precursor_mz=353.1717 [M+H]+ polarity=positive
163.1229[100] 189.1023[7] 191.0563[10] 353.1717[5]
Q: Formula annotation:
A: C18H20N6O2
Q: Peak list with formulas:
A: 191.0563 C8H7N4O2+; 189.1023 C11H13N2O+; 163.1229 C10H15N2+
Q: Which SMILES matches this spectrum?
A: O=C(NCc1nc(-c2ccco2)n[nH]1)N1CCC(c2ccccn2)CC1
Q: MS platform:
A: Orbitrap ID-X
Q: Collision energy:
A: 15% (normalized)
